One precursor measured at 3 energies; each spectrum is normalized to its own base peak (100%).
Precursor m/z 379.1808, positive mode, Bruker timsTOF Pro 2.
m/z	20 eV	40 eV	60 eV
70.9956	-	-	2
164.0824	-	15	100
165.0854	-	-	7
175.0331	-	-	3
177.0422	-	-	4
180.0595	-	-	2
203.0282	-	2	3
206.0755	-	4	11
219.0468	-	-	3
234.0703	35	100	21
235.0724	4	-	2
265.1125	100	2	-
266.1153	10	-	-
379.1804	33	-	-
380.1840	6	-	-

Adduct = [M+H]+
Fragments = 265.1125 C12H17N4OS+, 234.0703 C11H12N3OS+, 206.0755 C10H12N3S+
Formula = C18H26N4O3S
Smiles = Cc1nn(C)c(=O)c(-c2nc(CN(C)C3(CO)CCOCC3)cs2)c1C
